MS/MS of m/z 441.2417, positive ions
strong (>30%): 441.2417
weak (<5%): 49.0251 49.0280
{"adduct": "[M+H]+", "neutral_mass": "440.2345", "formula": "C22H36N2O5S", "name": "tirofiban", "smiles": "CCCCS(=O)(=O)NC(Cc1ccc(OCCCCC2CCNCC2)cc1)C(=O)O", "instrument": "Orbitrap ID-X", "collision_energy": "NCE 20"}
